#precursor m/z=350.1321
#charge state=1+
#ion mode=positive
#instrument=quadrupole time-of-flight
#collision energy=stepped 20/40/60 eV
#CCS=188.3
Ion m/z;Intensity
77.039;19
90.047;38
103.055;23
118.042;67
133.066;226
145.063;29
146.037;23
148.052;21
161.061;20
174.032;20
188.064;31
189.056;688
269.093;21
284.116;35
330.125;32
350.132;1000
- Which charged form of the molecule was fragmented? [M+H]+
- Candidate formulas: C10H23ClF2N5O2P (+0.7 ppm), C17H17F2N3O3 (+2.9 ppm), C11H18F2N7O2P (+5.9 ppm), C14H19ClF3N5 (-9.4 ppm); 77 CHNOPSFCl formulas within 10 ppm
- Chemical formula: C17H17F2N3O3
- Structural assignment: COc1ccc2oc(C(=O)Nc3c(C)nn(C(F)F)c3C)c(C)c2c1
